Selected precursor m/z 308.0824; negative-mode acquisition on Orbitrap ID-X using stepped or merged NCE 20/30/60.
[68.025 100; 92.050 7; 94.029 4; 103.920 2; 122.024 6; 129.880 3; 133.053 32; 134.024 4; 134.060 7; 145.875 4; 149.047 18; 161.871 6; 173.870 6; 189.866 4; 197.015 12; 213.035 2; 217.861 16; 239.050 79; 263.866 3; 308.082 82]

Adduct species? [M-H]-. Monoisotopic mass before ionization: 309.0896. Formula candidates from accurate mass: C12H15N5O3S (+0.4 ppm), C10H17FN3O5P (+2.2 ppm), C10H20N3O4PS (-5.0 ppm); 25 CHNOPSFCl formulas within 5 ppm. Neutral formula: C12H15N5O3S. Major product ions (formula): 239.050 C10H11N2O3S-, 134.060 C8H8NO-, 92.050 C6H6N-, 68.025 C2H2N3-. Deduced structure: CC(=O)Nc1ccc(S(=O)(=O)NCCn2cncn2)cc1.
